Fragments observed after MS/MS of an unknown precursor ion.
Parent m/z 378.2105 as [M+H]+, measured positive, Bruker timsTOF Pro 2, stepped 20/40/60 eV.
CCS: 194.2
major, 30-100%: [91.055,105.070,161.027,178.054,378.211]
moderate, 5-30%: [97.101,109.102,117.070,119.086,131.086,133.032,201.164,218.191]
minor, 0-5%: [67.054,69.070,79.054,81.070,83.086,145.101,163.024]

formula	C21H31NO3S
smiles	O=C(CC1CCS(=O)(=O)C1)NC(Cc1ccccc1)CC1CCCCC1
